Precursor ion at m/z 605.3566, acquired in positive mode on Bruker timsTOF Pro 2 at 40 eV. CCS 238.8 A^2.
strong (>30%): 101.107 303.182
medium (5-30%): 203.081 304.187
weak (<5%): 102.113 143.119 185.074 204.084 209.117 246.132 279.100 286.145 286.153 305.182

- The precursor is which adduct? [2M+H]+
- What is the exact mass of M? 302.1743
- Candidate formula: C16H22N4O2
- Key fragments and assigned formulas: 303.182 C16H23N4O2+; 203.081 C11H11N2O2+; 101.107 C5H13N2+
- Calc. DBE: 8
- Top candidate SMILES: c12cc(CCCC(=O)N3CCNCC3C)ccc1[nH]c(=O)[nH]2
